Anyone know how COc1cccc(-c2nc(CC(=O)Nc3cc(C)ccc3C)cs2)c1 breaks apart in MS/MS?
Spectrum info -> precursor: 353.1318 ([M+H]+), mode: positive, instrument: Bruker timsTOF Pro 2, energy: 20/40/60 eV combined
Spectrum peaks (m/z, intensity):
strong (>30%): 204.0485 [C11H10NOS+] 353.1321 [C20H21N2O2S+]
medium (5-30%): 70.9950 122.0968 [C8H12N+] 134.0605 [C8H8NO+] 206.0464 232.0433 [C12H10NO2S+] 335.1214 [C20H19N2OS+]
weak (<5%): 105.0702 [C8H9+] 107.0733 [C7H9N+] 148.0759 [C9H10NO+]
Collision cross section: 190.0
